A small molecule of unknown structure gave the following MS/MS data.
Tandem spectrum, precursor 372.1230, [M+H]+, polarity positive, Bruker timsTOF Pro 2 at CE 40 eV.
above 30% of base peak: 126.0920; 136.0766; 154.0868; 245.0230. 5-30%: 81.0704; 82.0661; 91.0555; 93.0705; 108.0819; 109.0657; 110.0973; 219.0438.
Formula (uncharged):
C18H18ClN5O2
Report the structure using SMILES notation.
N#Cc1cc(Cl)ccc1-n1ccc(NC(=O)N2CCC3CCC(O)C32)n1
